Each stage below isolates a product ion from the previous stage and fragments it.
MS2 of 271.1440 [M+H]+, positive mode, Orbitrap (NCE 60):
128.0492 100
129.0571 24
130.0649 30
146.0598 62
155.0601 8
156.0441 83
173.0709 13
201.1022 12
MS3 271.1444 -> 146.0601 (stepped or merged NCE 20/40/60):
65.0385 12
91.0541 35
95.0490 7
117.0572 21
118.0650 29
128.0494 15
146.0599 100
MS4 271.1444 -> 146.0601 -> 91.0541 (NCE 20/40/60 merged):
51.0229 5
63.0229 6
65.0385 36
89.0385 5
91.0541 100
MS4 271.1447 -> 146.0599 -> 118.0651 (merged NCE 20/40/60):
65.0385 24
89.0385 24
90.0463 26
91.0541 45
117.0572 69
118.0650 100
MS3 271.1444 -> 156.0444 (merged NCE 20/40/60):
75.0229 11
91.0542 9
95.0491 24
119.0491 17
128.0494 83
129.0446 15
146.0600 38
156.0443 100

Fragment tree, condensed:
C16H19N2O2+ -(C6H13NO)-> C10H6NO+
1. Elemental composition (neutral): C16H18N2O2
2. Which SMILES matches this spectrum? CCN(C(=O)c1ccc2cccnc2c1)C1CCOC1
